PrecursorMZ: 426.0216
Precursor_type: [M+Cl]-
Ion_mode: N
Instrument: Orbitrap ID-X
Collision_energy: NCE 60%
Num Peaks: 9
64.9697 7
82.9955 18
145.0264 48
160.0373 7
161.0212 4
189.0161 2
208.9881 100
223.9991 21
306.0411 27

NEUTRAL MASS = 391.0524
CANDIDATE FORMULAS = C16H16F3NO3S2 (-0.4 ppm), C13H13Cl2F2N7O (-1.2 ppm), C19H10FN5O2S (-4.4 ppm); 93 CHNOPSFCl formulas within 5 ppm
FORMULA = C16H16F3NO3S2
SMILES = O=S(=O)(NCC(O)(c1cccs1)C1CC1)c1cccc(C(F)(F)F)c1
